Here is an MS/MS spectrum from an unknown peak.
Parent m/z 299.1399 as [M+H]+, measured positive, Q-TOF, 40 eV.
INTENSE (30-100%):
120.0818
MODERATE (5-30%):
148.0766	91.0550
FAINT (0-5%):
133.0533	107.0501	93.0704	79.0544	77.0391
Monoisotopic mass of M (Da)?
298.1317
What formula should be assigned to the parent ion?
C17H19N2O3+
Peak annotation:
148.0766 C9H10NO+; 133.0533 C8H7NO+; 120.0818 C8H10N+; 93.0704 C7H9+; 91.0550 C7H7+
Identify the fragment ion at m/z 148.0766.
C9H10NO+
Name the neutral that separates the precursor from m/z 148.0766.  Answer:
C8H9NO2
Which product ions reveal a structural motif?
77.0391 = phenyl
Based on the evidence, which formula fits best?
C17H18N2O3
Unsaturation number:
10
What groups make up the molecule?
amide, carbamate, benzene ring
Report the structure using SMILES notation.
c1cc(N(C)C(=O)Oc2ccc(NC(C)=O)cc2)ccc1C
